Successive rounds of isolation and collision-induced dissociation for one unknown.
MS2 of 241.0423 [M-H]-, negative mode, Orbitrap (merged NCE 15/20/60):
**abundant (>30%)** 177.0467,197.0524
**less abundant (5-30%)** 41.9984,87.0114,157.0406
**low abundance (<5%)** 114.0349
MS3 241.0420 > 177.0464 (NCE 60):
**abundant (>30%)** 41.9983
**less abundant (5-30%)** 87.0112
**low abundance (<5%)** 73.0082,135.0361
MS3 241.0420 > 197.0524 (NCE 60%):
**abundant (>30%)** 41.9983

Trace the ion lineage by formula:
C10H7F2N2O3- -(CHFO2)-> C9H6FN2O-
C10H7F2N2O3- -(CO2)-> C9H7F2N2O-
What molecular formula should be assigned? C10H8F2N2O3. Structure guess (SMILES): c1c(C(=O)O)c(F)cc(F)c1N1CCNC1=O.
